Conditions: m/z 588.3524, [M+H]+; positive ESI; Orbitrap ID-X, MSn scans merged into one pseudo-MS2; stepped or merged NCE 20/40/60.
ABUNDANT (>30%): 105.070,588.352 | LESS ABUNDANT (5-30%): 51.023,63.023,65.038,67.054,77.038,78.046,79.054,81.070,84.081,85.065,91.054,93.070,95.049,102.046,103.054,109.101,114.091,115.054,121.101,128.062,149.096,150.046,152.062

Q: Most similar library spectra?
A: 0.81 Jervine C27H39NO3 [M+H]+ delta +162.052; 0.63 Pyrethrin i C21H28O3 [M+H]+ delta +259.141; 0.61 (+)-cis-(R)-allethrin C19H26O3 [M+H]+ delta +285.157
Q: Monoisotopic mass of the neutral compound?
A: 587.3458
Q: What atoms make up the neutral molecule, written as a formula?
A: C33H49NO8
Q: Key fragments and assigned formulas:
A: 115.054 C9H7+; 114.091 C6H12NO+; 105.070 C8H9+
Q: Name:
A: Pseudojervine
Q: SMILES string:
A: CC1=C2C(=O)C3C(CC=C4CC(OC5OC(CO)C(O)C(O)C5O)CCC43C)C2CCC12OC1CC(C)CNC1C2C
Q: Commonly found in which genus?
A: Veratrum
